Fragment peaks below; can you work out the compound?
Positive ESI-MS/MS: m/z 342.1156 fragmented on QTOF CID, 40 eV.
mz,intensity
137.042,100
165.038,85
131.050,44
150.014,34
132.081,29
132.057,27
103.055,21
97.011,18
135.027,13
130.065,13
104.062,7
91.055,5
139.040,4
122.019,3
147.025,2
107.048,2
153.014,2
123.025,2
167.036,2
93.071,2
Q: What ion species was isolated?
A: [M+H]+
Q: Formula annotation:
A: C19H19NO3S
Q: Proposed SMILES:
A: Cc1ccsc1C1CC1C(=O)N1Cc2ccccc2CC1C(=O)O
Q: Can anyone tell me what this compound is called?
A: 2-[2-(3-methylthiophen-2-yl)cyclopropanecarbonyl]-1,2,3,4-tetrahydroisoquinoline-3-carboxylic acid
